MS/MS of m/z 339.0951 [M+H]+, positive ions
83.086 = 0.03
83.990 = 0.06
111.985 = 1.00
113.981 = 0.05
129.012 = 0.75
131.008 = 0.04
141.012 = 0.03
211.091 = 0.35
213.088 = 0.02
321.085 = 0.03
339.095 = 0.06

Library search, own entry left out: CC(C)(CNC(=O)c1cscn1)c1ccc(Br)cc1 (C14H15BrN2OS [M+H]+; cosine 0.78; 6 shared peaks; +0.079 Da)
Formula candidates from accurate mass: C14H18N4O2S2 (+2.1 ppm), C13H20ClFN2O3S (+3.3 ppm), C11H17ClF2N6S (-4.1 ppm), C9H20ClFN2O8 (-4.1 ppm), C15H19N2O3PS (+7.2 ppm); 101 CHNOPSFCl formulas within 10 ppm
What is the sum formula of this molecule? C14H18N4O2S2
Identify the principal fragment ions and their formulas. 211.091 C10H15N2OS+; 129.012 C4H5N2OS+; 111.985 C4H2NOS+; 83.990 C3H2NS+; 83.086 C6H11+
Candidate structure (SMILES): C(=O)(NC(CC)(CC)CNC(=O)c1cscn1)c1cscn1
Instrument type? Bruker timsTOF Pro 2
Collision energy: 20/40/60 eV combined
CCS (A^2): 176.7
